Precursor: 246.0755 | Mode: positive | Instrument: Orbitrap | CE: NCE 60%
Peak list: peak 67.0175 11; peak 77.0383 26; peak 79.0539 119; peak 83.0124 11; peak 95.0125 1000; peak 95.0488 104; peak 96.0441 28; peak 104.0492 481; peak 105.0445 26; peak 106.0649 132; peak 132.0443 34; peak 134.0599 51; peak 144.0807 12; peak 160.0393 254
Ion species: [M+H]+. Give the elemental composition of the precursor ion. C13H12NO4+. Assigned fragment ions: 160.0393 C9H6NO2+; 134.0599 C8H8NO+; 132.0443 C8H6NO+; 106.0649 C7H8N+; 104.0492 C7H6N+; 95.0488 C6H7O+; 95.0125 C5H3O2+; 79.0539 C6H7+. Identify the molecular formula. C13H11NO4. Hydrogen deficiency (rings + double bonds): 9. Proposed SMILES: Cc1cccc(C(=O)O)c1NC(=O)c1ccco1. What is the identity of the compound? 2-(furan-2-amido)-3-methylbenzoic acid.
